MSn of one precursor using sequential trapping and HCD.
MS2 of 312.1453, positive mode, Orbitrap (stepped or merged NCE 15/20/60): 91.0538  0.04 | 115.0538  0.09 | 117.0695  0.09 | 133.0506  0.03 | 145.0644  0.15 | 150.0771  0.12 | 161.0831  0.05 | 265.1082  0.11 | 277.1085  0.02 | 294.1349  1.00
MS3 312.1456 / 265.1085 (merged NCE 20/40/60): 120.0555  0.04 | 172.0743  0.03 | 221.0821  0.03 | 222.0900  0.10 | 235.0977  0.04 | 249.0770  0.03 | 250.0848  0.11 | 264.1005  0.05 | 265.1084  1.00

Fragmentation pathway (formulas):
C16H18N5O2+, minus CH5NO gives C15H13N4O+
adduct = [M+H]+
formula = C16H17N5O2
smiles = Cn1cnc2c(NCC(O)c3ccc4c(c3)CCO4)ncnc21
